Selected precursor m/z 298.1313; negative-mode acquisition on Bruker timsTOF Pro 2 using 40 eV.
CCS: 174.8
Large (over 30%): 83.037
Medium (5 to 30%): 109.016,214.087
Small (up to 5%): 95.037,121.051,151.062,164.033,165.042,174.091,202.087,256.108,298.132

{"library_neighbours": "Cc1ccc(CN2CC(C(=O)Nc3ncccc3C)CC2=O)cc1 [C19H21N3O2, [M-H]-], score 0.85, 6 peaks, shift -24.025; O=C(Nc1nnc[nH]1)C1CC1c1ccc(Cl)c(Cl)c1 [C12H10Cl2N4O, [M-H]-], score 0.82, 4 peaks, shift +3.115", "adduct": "[M-H]-", "candidate_formulas": "C15H17N5O2 (+1.2 ppm), C10H20F3N5S (-1.9 ppm), C13H22N3O3P (-4.4 ppm); 24 CHNOPSFCl formulas within 10 ppm", "formula": "C15H17N5O2", "fragments": "214.087 C13H12NO2-, 151.062 C6H7N4O-, 109.016 C3HN4O-, 83.037 C2H3N4-", "name": "1-[(4-methylphenyl)methyl]-5-oxo-N-(4H-1,2,4-triazol-3-yl)pyrrolidine-3-carboxamide", "smiles": "Cc1ccc(CN2CC(C(=O)Nc3nnc[nH]3)CC2=O)cc1"}
